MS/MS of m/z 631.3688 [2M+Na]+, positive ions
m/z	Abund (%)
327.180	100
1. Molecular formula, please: C16H24N4O2
2. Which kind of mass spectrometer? Bruker timsTOF Pro 2
3. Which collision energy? 60 eV
4. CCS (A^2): 257.1
